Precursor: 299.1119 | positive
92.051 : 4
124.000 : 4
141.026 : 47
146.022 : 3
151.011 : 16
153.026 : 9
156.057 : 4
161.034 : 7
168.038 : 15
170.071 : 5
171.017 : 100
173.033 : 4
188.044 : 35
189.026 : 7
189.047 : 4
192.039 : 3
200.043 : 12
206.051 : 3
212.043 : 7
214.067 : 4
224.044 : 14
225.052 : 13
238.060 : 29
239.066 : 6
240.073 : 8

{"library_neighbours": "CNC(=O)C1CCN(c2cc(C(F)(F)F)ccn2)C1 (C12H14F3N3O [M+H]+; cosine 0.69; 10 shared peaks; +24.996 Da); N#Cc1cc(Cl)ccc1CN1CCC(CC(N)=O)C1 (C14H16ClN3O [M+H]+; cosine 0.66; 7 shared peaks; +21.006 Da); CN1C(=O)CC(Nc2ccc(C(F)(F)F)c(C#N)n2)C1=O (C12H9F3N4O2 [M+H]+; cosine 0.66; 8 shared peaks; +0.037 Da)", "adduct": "[M+H]+", "formula": "C13H13F3N4O", "fragments": "188.044 C7H5F3N3+; 171.017 C7H2F3N2+; 141.026 C6H3F2N2+", "smiles": "CC1NC(=O)CCC1Nc1ccc(C(F)(F)F)c(C#N)n1", "instrument": "Bruker timsTOF Pro 2", "collision_energy": "60 eV", "ccs": "160.6"}
